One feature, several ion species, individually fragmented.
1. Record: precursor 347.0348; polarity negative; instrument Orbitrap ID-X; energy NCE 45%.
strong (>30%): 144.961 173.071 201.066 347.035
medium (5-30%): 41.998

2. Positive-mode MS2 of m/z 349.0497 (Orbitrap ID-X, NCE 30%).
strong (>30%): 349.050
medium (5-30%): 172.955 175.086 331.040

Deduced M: 348.0421 from 347.0348 as [M-H]-; 348.0424 from 349.0497 as [M+H]+.
Question: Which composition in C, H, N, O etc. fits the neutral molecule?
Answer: C17H14Cl2N2O2
Question: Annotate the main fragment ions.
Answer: from the [M-H]- precursor, 201.066 C11H9N2O2-, 173.071 C10H9N2O-, 144.961 C6H3Cl2-, 41.998 CNO-
Question: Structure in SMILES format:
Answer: O=C(Nc1ccc(N2CCCC2=O)cc1)c1ccc(Cl)c(Cl)c1
